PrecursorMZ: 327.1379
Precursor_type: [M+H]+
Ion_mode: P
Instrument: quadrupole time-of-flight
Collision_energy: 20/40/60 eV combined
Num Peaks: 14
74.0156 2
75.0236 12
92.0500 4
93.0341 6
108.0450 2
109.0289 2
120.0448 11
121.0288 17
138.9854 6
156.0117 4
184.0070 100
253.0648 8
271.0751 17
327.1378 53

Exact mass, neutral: 326.1300
Give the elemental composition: C15H22N2O4S
Give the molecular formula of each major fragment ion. 271.0751 C11H15N2O4S+, 184.0070 C7H6NO3S+, 75.0236 C6H3+
From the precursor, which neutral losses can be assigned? C4H8 (butene) to 271.0751
Note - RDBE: 6
What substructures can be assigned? amide, sulfonamide, benzene ring, pyrrolidine
Which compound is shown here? 4-[3-(2-methylpropoxy)pyrrolidine-1-carbonyl]benzene-1-sulfonamide
Which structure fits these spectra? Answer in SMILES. CC(C)COC1CCN(C(=O)c2ccc(S(N)(=O)=O)cc2)C1
